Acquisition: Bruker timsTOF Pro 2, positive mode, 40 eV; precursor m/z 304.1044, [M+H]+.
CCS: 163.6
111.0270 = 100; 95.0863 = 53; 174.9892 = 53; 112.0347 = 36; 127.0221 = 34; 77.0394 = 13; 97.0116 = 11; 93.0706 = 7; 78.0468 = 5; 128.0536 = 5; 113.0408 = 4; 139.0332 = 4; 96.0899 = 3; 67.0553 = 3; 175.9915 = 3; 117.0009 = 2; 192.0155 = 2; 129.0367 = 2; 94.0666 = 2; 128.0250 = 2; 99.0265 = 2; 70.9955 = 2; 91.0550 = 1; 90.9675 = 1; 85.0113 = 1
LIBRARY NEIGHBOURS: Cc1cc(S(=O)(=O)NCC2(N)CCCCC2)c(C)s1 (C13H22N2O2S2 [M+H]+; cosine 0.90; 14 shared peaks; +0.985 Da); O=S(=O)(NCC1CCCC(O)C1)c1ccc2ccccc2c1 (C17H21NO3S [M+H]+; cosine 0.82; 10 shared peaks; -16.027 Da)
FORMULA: C13H21NO3S2
RDBE: 4
SMILES: C(O)C1CCCCC1NS(=O)(=O)c1cc(C)sc1C
